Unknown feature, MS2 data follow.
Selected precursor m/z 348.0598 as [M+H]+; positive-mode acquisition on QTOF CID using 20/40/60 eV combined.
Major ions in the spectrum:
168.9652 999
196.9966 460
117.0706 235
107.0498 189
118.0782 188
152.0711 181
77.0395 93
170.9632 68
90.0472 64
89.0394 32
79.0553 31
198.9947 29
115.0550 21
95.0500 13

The [M+H]+ assignment implies a neutral mass of 348.0598 - 1.0073 = 347.0525 Da.
Elemental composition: C17H18BrNO2, +1.2 ppm, RDBE 9.
Candidate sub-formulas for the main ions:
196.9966 C9H10Br+, loss of C8H9NO2
168.9652 C7H6Br+, loss of C10H13NO2
118.0782 C9H10+, loss of C8H9BrNO2
117.0706 C9H9+, loss of C8H10BrNO2
107.0498 C7H7O+, loss of C10H12BrNO
Taken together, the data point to N-[1-(4-bromophenyl)propyl]-2-phenoxyacetamide (C17H18BrNO2; CCC(NC(=O)COc1ccccc1)c1ccc(Br)cc1).
Record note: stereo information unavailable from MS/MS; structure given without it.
